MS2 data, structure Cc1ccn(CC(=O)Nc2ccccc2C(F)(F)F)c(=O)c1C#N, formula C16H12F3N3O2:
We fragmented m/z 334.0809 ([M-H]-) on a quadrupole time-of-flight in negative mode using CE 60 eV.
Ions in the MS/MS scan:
89.015 : 29, 92.050 : 55, 104.038 : 28, 104.050 : 52, 105.045 : 84, 118.030 : 49, 132.034 : 95, 133.041 : 999
Ion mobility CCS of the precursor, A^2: 171.6
